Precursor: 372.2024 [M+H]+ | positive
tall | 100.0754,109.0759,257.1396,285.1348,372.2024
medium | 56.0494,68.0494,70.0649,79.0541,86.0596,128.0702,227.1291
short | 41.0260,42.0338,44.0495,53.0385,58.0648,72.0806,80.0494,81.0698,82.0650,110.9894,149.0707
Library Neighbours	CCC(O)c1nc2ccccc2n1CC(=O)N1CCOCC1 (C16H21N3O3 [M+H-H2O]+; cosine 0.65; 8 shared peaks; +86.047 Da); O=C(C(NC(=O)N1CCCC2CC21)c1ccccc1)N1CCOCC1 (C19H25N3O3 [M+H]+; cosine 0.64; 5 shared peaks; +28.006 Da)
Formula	C19H25N5O3
Fragments	285.1348 C15H17N4O2+; 257.1396 C14H17N4O+; 100.0754 C5H10NO+
Diagnostic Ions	100.0754 = methylene-morpholinium
Smiles	Cc1cc(C)n(-c2nc3c(c(=O)n2CC(=O)N2CCOCC2)CCCC3)n1
Instrument	Orbitrap ID-X, MSn scans merged into one pseudo-MS2
Collision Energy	merged NCE 20/40/45/60
